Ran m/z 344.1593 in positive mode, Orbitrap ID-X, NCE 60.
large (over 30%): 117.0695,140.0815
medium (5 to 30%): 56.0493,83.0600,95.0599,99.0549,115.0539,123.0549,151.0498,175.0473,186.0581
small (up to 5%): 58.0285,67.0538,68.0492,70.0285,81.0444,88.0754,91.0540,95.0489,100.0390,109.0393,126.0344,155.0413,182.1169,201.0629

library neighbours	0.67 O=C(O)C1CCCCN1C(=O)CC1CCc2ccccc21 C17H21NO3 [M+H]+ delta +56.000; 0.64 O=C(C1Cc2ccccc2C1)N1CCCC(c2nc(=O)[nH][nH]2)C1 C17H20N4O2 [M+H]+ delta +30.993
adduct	[M+H]+
formula	C18H21N3O4
smiles	COC(=O)C(Cc1c[nH]n(C)c1=O)NC(=O)C1Cc2ccccc2C1
